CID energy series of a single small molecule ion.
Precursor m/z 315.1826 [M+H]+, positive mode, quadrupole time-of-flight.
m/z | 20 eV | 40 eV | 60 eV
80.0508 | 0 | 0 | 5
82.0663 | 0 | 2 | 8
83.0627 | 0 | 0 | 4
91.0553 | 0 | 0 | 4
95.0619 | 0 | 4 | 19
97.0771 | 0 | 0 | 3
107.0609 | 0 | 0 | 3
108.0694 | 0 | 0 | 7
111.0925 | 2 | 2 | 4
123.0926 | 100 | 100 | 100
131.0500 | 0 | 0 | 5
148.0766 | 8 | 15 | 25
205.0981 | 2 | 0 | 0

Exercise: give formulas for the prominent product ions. 148.0766 C9H10NO+; 123.0926 C7H11N2+; 95.0619 C5H7N2+
Which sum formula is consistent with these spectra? C17H22N4O2
What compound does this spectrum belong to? N-[(3-ethyl-1-methyl-1H-pyrazol-4-yl)methyl]-2,3,4,5-tetrahydro-1,4-benzoxazepine-5-carboxamide
Q: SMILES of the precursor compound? n1(C)cc(CNC(=O)C2NCCOc3ccccc32)c(CC)n1
